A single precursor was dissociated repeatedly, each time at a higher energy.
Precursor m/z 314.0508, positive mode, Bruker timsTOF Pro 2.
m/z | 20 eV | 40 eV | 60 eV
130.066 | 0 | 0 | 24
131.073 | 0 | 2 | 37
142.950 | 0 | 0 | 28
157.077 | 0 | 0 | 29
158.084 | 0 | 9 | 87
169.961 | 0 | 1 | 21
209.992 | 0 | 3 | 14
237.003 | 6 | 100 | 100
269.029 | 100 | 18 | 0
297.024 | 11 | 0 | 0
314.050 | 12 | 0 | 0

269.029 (C11H14BrN2O+) is most intense at low collision energy but is overtaken by 237.003 (C10H10BrN2+) at high collision energy.
{"adduct": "[M+H]+", "fragments": "297.024 C12H14BrN2O2+; 269.029 C11H14BrN2O+; 237.003 C10H10BrN2+; 209.992 C9H9BrN+; 169.961 C6H5BrN+; 158.084 C10H10N2+; 157.077 C10H9N2+", "formula": "C12H16BrN3O2", "smiles": "C1C(OC)CN(c2ccc(Br)c(C)n2)C1C(N)=O"}
